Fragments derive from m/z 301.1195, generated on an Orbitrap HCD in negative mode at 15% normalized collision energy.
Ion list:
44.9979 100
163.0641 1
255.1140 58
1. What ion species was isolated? [M+HCOO]-
2. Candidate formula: C15H16N2O2
3. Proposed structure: c1(NC(=O)CC)cccc(OCc2cccnc2)c1
